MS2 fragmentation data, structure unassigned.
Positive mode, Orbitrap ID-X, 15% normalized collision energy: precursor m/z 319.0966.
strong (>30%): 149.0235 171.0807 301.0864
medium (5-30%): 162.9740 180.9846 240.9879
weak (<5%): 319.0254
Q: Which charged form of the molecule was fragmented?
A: [M+H]+
Q: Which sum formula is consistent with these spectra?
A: C20H14O4
Q: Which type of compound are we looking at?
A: Benzophenones
Q: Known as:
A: Fendizoic acid
Q: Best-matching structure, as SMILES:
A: O=C(O)c1ccccc1C(=O)c1ccc(O)c(-c2ccccc2)c1
